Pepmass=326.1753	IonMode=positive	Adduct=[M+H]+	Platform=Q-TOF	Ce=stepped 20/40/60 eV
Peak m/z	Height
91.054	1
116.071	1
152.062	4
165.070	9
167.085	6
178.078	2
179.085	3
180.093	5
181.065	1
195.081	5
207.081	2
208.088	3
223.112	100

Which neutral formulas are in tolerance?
C20H23NO3 (+0.7 ppm), C10H21F2N7O3 (+1.9 ppm), C14H29Cl2N3O (-2.3 ppm); 31 CHNOPSFCl formulas within 10 ppm
Deduce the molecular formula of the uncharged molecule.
C20H23NO3
Which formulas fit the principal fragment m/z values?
223.112 C16H15O+, 167.085 C13H11+, 165.070 C13H9+
Q: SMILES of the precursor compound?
CC1Cc2cc(-c3ccc(CNC(=O)C(C)(C)O)cc3)ccc2O1
